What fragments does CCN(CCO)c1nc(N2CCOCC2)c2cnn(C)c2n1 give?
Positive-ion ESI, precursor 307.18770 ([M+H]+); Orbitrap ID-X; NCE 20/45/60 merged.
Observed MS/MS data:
Peak m/z = 307.18750; 289.17716; 279.15632; 263.16119; 261.14558; 247.12999; 217.11947; 174.07724
height = 999; 153; 118; 63; 205; 41; 92; 65
